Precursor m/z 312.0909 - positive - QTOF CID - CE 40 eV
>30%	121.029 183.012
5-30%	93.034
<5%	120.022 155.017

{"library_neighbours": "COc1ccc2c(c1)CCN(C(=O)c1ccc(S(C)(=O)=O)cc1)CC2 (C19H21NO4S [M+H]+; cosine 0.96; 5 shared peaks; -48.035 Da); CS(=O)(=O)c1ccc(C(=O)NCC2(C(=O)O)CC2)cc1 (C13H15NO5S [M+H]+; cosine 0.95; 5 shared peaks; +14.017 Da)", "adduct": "[M+H]+", "candidate_formulas": "C15H13N5OS (-1.5 ppm), C14H17NO5S (+2.8 ppm), C10H8F3N9 (-6.0 ppm); 52 CHNOPSFCl formulas within 10 ppm", "formula": "C14H17NO5S", "precursor_ion": "C14H18NO5S+", "rdbe": "7", "groups": "carboxylic acid; amide; sulfone; benzene ring; pyrrolidine", "smiles": "CC1(C(=O)O)CCN(C(=O)c2ccc(S(C)(=O)=O)cc2)C1"}
